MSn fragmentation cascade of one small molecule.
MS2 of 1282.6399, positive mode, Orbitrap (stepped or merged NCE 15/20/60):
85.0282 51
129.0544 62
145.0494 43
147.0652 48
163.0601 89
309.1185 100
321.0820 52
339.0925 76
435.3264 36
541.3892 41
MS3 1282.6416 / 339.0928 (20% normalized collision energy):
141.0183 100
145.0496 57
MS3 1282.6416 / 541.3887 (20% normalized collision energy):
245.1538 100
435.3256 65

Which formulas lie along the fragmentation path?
C60H100NO28+, minus C48H81NO17 gives C12H19O11+
C60H100NO28+, minus C26H47NO23 gives C34H53O5+
Question: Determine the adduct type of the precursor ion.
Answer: [M+NH4]+
Question: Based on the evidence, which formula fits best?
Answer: C60H96O28
Question: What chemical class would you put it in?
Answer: Lipids and lipid-like molecules > Prenol lipids > Terpene glycosides
Question: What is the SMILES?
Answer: CC(=O)OC1C(OC(=O)C(C)C)C2(CO)C(CC1(C)C)C1=CCC3C4(C)CCC(OC5OC(C)C(OC6OC(C(=O)O)C(O)C(OC7OC(CO)C(O)C(O)C7OC7OC(CO)C(O)C(O)C7O)C6O)C(O)C5O)C(C)(C)C4CCC3(C)C1(C)C(O)C2O
